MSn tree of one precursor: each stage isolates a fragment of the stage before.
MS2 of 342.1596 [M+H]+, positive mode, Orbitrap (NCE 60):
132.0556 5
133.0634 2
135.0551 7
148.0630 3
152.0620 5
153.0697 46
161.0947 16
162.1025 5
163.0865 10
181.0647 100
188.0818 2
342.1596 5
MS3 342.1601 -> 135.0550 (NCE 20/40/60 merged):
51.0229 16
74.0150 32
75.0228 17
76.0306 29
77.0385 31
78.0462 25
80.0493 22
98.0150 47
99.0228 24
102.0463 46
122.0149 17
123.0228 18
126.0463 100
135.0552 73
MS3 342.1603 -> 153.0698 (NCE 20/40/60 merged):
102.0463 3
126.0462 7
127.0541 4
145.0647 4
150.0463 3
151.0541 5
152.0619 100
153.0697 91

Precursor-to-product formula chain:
C22H20N3O+ -(C10H11N3O)-> C12H9+
FORMULA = C22H19N3O
SMILES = CCn1cnc2cc(NC(=O)c3ccccc3-c3ccccc3)ccc21
